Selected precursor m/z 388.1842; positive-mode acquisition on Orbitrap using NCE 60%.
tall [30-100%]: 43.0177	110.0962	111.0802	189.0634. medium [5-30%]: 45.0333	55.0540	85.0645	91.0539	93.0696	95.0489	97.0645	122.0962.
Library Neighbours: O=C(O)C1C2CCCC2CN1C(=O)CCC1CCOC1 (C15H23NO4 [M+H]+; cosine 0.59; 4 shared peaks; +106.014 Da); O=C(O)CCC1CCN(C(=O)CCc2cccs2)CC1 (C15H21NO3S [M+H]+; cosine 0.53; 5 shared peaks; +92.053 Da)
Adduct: [M+H]+
Formula: C18H24F3N3O3
Smiles: CC1(C2CCCN(C(=O)Cn3nc(C(F)(F)F)c4c3CCC4)C2)OCCO1
